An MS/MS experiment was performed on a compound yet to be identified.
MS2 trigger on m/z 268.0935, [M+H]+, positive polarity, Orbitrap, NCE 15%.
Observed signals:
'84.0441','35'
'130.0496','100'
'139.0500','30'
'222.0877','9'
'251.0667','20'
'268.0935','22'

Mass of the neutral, [M+H]+ basis: 268.0935 - 1.0073 = 267.0862 Da
Even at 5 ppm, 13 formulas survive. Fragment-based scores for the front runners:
C8H14FN3O6 -1.6 ppm, 70%
C11H13N3O5 +2.6 ppm, 100%
C9H15F2N3O2S +3.4 ppm, 100%
C9H18NO6P -3.6 ppm, 70%
C10H18ClNO5 -4.2 ppm, 70%
Fragment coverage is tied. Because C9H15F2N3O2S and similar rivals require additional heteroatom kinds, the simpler C11H13N3O5 is chosen (+2.6 ppm; RDBE 7).
So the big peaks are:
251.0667 C11H11N2O5+, loss of ammonia (H3N)
222.0877 C10H12N3O3+, loss of formic acid (or H2O + CO) (CH2O2)
139.0500 C6H7N2O2+, loss of pyroglutamic acid (C5H7NO3)
130.0496 C5H8NO3+, loss of C6H6N2O2
84.0441 C4H6NO+, loss of C7H8N2O4
Structure: NC(CCC(=O)Nc1ccc([N+](=O)[O-])cc1)C(=O)O (C11H13N3O5).
Which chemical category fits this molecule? Organic acids and derivatives > Carboxylic acids and derivatives > Amino acids, peptides, and analogues
